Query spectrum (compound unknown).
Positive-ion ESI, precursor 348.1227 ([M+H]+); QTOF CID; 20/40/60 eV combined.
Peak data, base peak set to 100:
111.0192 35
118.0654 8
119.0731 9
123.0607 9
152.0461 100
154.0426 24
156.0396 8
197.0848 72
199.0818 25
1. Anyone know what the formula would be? C16H18ClN5O2
2. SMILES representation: COc1cc(NC(=O)N2CCN(c3ccccc3Cl)CC2)ncn1
